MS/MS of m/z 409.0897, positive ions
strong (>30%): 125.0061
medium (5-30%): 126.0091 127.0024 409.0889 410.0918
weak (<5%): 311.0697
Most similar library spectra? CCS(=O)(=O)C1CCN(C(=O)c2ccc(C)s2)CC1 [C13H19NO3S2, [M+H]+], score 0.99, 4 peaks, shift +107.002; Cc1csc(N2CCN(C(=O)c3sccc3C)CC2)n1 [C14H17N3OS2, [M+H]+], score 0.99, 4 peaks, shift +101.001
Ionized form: [M+H]+
Provide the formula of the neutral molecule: C18H20N2O5S2
Assign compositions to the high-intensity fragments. 311.0697 C13H15N2O5S+, 125.0061 C6H5OS+
rdbe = 10
Proposed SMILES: Cc1ccsc1C(=O)N1CCN(S(=O)(=O)c2ccc3c(c2)OCCO3)CC1
Which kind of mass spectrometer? Bruker timsTOF Pro 2
Collision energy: 20 eV
Collision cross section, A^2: 193.2
